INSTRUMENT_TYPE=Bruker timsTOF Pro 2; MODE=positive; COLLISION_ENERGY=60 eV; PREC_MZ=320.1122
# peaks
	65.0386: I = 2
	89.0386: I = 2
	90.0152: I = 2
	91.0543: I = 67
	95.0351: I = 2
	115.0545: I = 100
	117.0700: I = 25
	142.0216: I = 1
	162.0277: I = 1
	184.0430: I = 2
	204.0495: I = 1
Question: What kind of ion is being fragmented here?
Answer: [M+H]+
Question: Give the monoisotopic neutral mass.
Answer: 319.1045
Question: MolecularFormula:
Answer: C15H12F3N5
Question: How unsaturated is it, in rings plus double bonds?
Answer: 11
Question: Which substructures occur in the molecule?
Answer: benzene ring; pyrimidine; trifluoromethyl
Question: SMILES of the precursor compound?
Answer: FC(F)(F)c1cc(NCC2Cc3ccccc32)n2ncnc2n1
